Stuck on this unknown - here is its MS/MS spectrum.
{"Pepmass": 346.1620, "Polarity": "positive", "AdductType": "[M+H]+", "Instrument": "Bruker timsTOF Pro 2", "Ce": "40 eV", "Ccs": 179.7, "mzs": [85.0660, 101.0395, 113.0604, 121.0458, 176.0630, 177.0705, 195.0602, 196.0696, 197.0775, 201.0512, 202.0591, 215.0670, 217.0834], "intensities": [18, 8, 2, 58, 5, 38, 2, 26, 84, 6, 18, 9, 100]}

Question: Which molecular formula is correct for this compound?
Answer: C20H21F2NO2
Question: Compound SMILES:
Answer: O=C(NC(Cc1cccc(F)c1)c1cccc(F)c1)C1CCOCC1
